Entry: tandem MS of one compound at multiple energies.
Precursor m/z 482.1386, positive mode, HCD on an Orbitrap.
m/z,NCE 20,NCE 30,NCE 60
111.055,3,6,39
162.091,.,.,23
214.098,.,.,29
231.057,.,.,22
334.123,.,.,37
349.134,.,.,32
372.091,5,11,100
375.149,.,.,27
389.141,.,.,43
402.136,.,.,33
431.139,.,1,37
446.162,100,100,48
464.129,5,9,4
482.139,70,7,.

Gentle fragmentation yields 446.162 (C24H21FN5O3+) as the main ion, while stronger fragmentation makes 372.091 (C19H16ClFN3O2+) the main ion.
1. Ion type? [M+H]+
2. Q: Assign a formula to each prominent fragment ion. 446.162 C24H21FN5O3+; 431.139 C23H18FN5O3+; 402.136 C22H17FN5O2+; 372.091 C19H16ClFN3O2+; 214.098 C12H12N3O+; 111.055 C5H7N2O+
3. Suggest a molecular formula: C24H21ClFN5O3
4. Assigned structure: COc1ccc(C(O)c2cc(-c3ncnc4cc(N5CCOCC5)ccc34)c(F)cc2Cl)nn1
5. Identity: nedisertib
